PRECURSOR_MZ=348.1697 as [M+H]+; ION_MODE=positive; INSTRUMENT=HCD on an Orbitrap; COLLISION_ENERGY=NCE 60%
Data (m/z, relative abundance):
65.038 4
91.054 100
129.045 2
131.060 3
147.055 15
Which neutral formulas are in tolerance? C13H22F5N3O2 (-2.3 ppm), C21H21N3O2 (-2.7 ppm), C13H23ClFN7O (-3.6 ppm), C14H21N9S (-4.7 ppm); 25 CHNOPSFCl formulas within 5 ppm. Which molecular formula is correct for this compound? C21H21N3O2. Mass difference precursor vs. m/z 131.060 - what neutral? C13H15NO2. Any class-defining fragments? 91.054 = benzyl/tropylium. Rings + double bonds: 13. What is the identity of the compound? N-benzyl-N-[(oxolan-2-yl)methyl]-1,7-naphthyridine-8-carboxamide. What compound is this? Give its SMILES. O=C(c1nccc2cccnc12)N(Cc1ccccc1)CC1CCCO1.
